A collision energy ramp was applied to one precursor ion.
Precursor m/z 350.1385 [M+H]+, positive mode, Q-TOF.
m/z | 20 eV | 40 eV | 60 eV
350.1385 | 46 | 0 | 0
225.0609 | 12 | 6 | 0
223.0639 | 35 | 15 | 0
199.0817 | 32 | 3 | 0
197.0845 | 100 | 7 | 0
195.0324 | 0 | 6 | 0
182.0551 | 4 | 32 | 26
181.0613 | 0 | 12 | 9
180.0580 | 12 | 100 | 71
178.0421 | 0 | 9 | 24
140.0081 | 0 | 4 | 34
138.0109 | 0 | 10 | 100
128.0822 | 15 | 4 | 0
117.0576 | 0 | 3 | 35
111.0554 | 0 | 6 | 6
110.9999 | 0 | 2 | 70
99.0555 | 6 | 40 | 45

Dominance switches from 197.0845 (C10H14ClN2+) to 138.0109 (C7H5ClN+) across the collision energy range.
Q: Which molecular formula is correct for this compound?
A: C16H20ClN5O2
Q: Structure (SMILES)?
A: Cc1noc(CCNC(=O)NC2CCN(c3ccc(Cl)cc3)C2)n1
Q: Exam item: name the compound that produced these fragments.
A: 1-[1-(4-chlorophenyl)pyrrolidin-3-yl]-3-[2-(3-methyl-1,2,4-oxadiazol-5-yl)ethyl]urea
